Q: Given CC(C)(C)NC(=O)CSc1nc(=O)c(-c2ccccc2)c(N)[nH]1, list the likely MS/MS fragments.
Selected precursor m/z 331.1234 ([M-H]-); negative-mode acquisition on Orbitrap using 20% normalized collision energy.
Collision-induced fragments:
232.0544 ... 9% <C11H10N3OS->
257.1402 ... 51%
258.0337 ... 5% <C12H8N3O2S->
331.1229 ... 100% <C16H19N4O2S->
